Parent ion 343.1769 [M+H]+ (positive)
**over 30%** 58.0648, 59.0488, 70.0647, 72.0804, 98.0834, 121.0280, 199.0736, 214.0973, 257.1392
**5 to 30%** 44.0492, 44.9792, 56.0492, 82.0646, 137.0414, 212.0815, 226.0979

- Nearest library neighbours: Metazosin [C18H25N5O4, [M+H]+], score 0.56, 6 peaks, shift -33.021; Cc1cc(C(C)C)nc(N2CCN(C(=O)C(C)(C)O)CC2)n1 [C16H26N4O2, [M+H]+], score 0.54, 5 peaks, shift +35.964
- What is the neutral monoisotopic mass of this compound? 342.1692
- Composition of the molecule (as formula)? C18H22N4O3
- Peak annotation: 257.1392 C14H17N4O+, 214.0973 C12H12N3O+, 59.0488 C3H7O+
- Structure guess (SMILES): CCOCC(=O)N1CCN(c2cc(=O)[nH]nc2-c2ccccc2)CC1
- Instrument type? Orbitrap ID-X
- Which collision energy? 60% (normalized)
